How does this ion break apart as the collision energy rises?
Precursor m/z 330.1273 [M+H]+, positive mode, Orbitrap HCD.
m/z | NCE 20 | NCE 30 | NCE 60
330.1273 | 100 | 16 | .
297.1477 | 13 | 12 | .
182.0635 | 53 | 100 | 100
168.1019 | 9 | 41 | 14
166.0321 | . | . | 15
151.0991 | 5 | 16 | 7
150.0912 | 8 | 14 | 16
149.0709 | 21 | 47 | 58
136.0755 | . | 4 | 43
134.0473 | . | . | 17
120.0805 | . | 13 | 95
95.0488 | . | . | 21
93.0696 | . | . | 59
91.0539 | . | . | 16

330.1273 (C17H20N3O2S+) rules the low-energy spectrum, and 182.0635 (C9H12NOS+) rules the high-energy one.
Formula	C17H19N3O2S
Smiles	COc1ccc2nc(SCc3ncc(C)c(OC)c3C)[nH]c2c1
Name	Ufiprazole
